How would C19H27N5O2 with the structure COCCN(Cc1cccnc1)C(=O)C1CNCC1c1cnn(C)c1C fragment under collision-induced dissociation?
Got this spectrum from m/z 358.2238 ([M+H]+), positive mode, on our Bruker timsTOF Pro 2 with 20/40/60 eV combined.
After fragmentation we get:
mz,intensity
80.050,3
92.050,13
94.066,34
96.045,3
109.077,64
121.077,7
123.092,12
135.092,9
138.103,19
150.103,25
163.087,12
167.119,48
179.119,5
192.114,21
329.198,11
358.224,100
CCS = 189.5
